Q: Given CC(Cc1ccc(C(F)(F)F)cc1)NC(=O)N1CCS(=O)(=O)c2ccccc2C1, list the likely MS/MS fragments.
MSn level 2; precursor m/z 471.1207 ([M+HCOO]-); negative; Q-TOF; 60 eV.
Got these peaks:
M/Z: 77.0399, 116.0506, 130.0665, 132.0821, 141.0024, 158.0619, 159.0426, 196.0442
Intensity: 23, 15, 40, 100, 7, 3, 17, 33
ann: C6H5-, C8H6N-, C9H8N-, C9H10N-, -, -, C8H6F3-, C9H10NO2S-
Ion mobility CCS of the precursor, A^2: 196.4
